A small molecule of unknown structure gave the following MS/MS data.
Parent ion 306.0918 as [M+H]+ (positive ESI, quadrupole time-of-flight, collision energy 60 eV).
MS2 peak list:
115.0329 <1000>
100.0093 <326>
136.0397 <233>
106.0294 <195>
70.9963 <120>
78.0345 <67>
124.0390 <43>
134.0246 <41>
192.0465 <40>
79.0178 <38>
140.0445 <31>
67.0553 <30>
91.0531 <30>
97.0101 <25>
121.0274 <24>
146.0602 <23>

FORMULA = C14H15N3O3S
GROUPS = amide, benzene ring
SMILES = CCc1nnsc1C(=O)Nc1ccc2c(c1)OCCCO2
